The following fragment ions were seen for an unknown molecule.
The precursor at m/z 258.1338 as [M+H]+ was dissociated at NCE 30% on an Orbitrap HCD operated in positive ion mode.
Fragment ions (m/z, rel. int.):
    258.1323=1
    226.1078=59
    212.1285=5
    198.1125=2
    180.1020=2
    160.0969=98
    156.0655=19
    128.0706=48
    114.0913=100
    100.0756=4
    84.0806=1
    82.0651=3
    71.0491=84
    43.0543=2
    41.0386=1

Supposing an [M+H]+ ion, M works out to 258.1338 - 1.0073 = 257.1265 Da.
How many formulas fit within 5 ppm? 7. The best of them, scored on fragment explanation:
C8H15F4N5 +0.6 ppm, 2%
C12H19NO5 +0.8 ppm, 100%
C10H21F2NO2S +1.6 ppm, 50%
C13H23NS2 -2.6 ppm, 2%
C13H15N5O -4.4 ppm, 46%
C12H19NO5 explains m/z 160.0969 as C7H14NO3+, a fragment for which C10H21F2NO2S has no subformula.
The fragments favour C12H19NO5 (+0.8 ppm; RDBE 4).
Sub-formulas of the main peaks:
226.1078 C11H16NO4+, loss of methanol (CH4O)
212.1285 C11H18NO3+, loss of formic acid (or H2O + CO) (CH2O2)
160.0969 C7H14NO3+, loss of C5H6O2
156.0655 C7H10NO3+, loss of C5H10O2
128.0706 C6H10NO2+, loss of C6H10O3
114.0913 C6H12NO+, loss of C6H8O4
71.0491 C4H7O+, loss of C8H13NO4
Q: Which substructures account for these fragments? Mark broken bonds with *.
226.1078 *CC1(C(=O)O)CCCN1C(=O)C1CCCO1
212.1285 *C1(COC)CCCN1C(=O)C1CCCO1
160.0969 *N1CCCC1(COC)C(=O)O
156.0655 *N1CCCC1(COC)C(=O)O
Compound: COCC1(C(=O)O)CCCN1C(=O)C1CCCO1; Formula: C12H19NO5
